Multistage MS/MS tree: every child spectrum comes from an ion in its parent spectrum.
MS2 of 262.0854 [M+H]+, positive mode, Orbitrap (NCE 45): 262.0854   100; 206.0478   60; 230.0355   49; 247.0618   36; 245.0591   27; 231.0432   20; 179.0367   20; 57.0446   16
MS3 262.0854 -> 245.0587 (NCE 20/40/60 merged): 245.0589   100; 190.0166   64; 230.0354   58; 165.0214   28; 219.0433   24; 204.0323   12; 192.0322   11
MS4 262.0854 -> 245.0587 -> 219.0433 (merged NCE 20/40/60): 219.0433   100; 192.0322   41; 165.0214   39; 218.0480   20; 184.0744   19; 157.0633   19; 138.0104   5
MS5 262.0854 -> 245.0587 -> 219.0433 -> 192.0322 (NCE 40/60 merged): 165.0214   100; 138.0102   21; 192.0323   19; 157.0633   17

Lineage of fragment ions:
C12H13ClN5+ -(H3N)-> C12H10ClN4+ -(C2H2)-> C10H8ClN4+ -(CHN)-> C9H7ClN3+
Formula: C12H12ClN5
Smiles: Cn1ncc(-c2nc3cc(Cl)ccc3n2C)c1N
Name: 4-(5-chloro-1-methyl-1H-1,3-benzodiazol-2-yl)-1-methyl-1H-pyrazol-5-amine
